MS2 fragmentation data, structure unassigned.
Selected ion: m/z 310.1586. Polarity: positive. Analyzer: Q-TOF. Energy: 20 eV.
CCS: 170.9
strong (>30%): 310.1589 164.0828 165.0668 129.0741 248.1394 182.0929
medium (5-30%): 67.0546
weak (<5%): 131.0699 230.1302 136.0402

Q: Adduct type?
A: [M+H]+
Q: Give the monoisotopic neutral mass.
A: 309.1511
Q: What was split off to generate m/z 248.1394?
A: C2H6S
Q: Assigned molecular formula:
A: C15H23N3O2S
Q: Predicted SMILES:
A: CCSC1CCC(NC(=O)c2c(C)c(C)nn(C)c2=O)C1
